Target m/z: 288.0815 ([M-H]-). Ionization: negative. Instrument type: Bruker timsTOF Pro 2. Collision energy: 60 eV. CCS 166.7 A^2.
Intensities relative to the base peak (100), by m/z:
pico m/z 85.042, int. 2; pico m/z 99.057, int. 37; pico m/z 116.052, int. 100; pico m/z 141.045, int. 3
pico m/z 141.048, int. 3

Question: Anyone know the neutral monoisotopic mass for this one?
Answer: 289.0885
Question: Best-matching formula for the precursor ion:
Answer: C14H14N3O2S-
Question: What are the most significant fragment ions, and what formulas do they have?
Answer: 116.052 C8H6N-, 99.057 C4H7N2O-
Question: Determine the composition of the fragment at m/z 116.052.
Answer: C8H6N-
Question: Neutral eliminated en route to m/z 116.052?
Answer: C6H8N2O2S
Question: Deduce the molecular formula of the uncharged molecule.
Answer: C14H15N3O2S
Question: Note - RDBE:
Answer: 9
Question: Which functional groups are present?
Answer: amide; thioether; benzene ring; indole
Question: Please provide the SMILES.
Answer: CNC(=O)C1CSCN1C(=O)c1c[nH]c2ccccc12
